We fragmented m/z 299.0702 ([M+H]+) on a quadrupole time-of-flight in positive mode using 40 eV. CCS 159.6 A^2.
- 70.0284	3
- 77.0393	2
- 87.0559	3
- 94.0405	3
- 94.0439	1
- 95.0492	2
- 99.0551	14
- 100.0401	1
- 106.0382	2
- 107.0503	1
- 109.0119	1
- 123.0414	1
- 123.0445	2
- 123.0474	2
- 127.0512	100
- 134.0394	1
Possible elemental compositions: C12H14N2O5S (+1.9 ppm), C9H12F6O4 (-3.5 ppm), C7H15ClF4N4S (-4.3 ppm), C12H21Cl2O2P (-9.1 ppm); 62 CHNOPSFCl formulas within 10 ppm. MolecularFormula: C12H14N2O5S. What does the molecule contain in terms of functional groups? amide, imide, sulfone, urea, benzene ring. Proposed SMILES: CS(=O)(=O)c1cccc(OCC(=O)N2CCNC2=O)c1.
